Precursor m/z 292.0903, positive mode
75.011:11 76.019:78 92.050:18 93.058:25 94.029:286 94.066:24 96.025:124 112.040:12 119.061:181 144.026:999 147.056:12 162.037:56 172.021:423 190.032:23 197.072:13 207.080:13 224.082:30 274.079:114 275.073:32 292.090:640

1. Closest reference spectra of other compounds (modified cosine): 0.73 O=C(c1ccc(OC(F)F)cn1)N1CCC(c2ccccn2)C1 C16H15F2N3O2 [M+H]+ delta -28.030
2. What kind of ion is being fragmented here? [M+H]+
3. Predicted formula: C14H11F2N3O2
4. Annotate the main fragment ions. 274.079 C14H10F2N3O+; 224.082 C13H10N3O+; 172.021 C7H4F2NO2+; 144.026 C6H4F2NO+
5. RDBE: 10
6. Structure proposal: O=C(c1ccc(OC(F)F)cn1)N1Cc2cccnc2C1
7. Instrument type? Bruker timsTOF Pro 2
8. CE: 20/40/60 eV combined
9. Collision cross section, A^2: 169.4
